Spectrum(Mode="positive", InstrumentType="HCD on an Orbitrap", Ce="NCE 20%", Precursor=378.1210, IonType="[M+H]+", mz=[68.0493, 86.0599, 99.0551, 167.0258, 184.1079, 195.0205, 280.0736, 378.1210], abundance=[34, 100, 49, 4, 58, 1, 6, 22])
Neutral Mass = 377.1142
Formula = C18H20ClN3O4
Smiles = CCc1nnc(C2CC(O)CN2C(=O)C2COc3ccc(Cl)cc3C2)o1
